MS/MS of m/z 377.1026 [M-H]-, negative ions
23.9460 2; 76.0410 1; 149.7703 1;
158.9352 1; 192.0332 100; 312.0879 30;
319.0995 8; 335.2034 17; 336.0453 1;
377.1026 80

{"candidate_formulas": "C17H19ClN4O4 (+1.0 ppm), C12H20Cl2N8O2 (+3.3 ppm), C12H27O9PS (-3.9 ppm), C18H20ClFN4S (+4.6 ppm), C17H22Cl2F2N2O (+5.7 ppm); 149 CHNOPSFCl formulas within 10 ppm", "formula": "C17H19ClN4O4", "fragments": "319.0995 C15H16ClN4O2-, 192.0332 C9H7ClN3-", "smiles": "C(C(=O)O)N(C(=O)c1nc(C)n(-c2ccc(Cl)cc2)n1)C1CCOCC1", "instrument": "Bruker timsTOF Pro 2", "collision_energy": "20 eV", "ccs": "201.5"}
